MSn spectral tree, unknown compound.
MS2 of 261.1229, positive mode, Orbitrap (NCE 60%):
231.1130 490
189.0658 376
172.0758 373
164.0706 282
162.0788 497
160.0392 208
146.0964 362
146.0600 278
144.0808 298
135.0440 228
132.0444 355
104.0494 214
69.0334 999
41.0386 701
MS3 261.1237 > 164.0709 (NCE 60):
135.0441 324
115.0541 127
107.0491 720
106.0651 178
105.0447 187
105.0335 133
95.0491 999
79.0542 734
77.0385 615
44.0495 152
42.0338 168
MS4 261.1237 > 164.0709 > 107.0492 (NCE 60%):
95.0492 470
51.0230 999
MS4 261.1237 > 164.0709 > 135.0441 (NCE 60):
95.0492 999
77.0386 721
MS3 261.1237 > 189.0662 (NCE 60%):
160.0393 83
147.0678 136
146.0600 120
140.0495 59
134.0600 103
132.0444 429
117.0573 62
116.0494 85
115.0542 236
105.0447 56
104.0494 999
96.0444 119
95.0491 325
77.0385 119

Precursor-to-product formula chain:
C14H17N2O3+ -(C4H8O)-> C10H9N2O2+
Which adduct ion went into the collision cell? [M+H]+. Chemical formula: C14H16N2O3. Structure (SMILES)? CN1Cc2c(NC(=O)C3(C)COC3)cccc2C1=O.
